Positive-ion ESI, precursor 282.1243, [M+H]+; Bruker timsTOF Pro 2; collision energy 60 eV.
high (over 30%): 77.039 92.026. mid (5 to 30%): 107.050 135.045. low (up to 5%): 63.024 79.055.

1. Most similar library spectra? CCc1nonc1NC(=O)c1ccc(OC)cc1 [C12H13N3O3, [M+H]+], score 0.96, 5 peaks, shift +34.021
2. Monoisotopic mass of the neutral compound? 281.1164
3. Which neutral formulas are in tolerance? C16H15N3O2 (+2.1 ppm), C8H16F5N3O2 (+2.7 ppm), C15H20ClNO2 (-4.4 ppm), C9H12FN9O (+7.6 ppm); 22 CHNOPSFCl formulas within 10 ppm
4. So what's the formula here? C16H15N3O2
5. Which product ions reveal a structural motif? 77.039 = phenyl
6. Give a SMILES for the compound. O(C)c1ccc(-c2nc(-c3ncccc3CC)no2)cc1
